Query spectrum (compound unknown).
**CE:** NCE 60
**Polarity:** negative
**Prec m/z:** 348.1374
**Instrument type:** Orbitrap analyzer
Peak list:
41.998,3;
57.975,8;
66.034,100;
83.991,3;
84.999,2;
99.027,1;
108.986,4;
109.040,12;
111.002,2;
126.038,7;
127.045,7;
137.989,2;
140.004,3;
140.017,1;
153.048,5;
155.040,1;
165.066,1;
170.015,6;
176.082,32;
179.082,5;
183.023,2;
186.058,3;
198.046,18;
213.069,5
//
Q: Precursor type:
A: [M-H]-
Q: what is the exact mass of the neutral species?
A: 349.1460
Q: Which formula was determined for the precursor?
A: C17H22N3O3S-
Q: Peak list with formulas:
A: 213.069 C9H13N2O2S-; 198.046 C8H10N2O2S-; 170.015 C6H6N2O2S-; 153.048 C7H9N2S-; 66.034 C4H4N-
Q: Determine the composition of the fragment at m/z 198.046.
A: C8H10N2O2S-
Q: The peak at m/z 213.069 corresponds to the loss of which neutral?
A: C8H9NO
Q: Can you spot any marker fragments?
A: 41.998 = cyanate
Q: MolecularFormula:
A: C17H23N3O3S
Q: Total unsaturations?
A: 8
Q: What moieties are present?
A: ester; amide; methoxy; thiazole
Q: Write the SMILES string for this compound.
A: COC(=O)c1nc(NC(=O)CCCn2cccc2)sc1CC(C)C
